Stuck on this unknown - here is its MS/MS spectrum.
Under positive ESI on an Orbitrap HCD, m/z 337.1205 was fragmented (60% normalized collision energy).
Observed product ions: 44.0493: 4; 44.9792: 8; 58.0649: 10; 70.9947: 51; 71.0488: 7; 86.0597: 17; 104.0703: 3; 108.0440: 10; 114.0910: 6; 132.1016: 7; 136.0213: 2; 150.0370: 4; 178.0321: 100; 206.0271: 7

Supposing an [M+H]+ ion, M works out to 337.1205 - 1.0073 = 336.1132 Da.
Elemental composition C16H20N2O4S (-3.4 ppm, RDBE 8), picked from 39 formulas within 5 ppm.
Peak-by-peak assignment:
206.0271 C10H8NO2S+, loss of C6H13NO2
178.0321 C9H8NOS+, loss of C7H13NO3
132.1016 C6H14NO2+, loss of C10H7NO2S
108.0440 C6H6NO+, loss of C10H15NO3S
86.0597 C4H8NO+, loss of C12H13NO3S
71.0488 C4H7O+, loss of C12H14N2O3S
58.0649 C3H8N+, loss of C13H13NO4S
Interpreted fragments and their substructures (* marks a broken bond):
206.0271 *C(=O)Cc1csc(-c2ccc(C)o2)n1
178.0321 *Cc1csc(-c2ccc(C)o2)n1
132.1016 *N1CCOCC1CCO
86.0597 *C1COCCN1*
Record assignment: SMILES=Cc1ccc(-c2nc(CC(=O)N3CCOCC3CCO)cs2)o1; formula=C16H20N2O4S
